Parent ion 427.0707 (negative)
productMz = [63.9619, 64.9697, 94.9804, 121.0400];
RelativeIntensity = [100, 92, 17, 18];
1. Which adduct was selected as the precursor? [M+Cl]-
2. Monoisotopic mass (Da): 392.1018
3. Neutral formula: C16H19F3N2O4S
4. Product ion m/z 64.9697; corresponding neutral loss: C16H18ClF3N2O2
5. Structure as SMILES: O=C(NCc1ccc(OCC(F)(F)F)nc1)C1CC12CCS(=O)(=O)CC2
6. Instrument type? Orbitrap ID-X
7. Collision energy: NCE 60%
